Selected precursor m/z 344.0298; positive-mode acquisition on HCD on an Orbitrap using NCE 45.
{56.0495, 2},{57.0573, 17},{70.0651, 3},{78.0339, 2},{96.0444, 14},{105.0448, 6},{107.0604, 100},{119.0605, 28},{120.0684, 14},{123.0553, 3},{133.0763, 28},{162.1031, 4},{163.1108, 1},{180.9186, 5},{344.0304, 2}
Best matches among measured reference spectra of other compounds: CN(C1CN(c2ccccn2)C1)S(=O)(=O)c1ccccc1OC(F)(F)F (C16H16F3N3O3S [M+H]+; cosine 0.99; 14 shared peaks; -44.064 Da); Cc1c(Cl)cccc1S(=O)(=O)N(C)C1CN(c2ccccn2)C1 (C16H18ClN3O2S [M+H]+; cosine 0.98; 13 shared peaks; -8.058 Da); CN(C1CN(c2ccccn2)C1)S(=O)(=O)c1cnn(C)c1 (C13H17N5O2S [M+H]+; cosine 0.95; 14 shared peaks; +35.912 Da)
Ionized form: [M+H]+
Determine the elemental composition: C13H14ClN3O2S2
Key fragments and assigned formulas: 133.0763 C8H9N2+, 120.0684 C7H8N2+, 119.0605 C7H7N2+, 107.0604 C6H7N2+, 57.0573 C3H7N+
rdbe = 8
Which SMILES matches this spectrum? CN(C1CN(c2ccccn2)C1)S(=O)(=O)c1ccc(Cl)s1
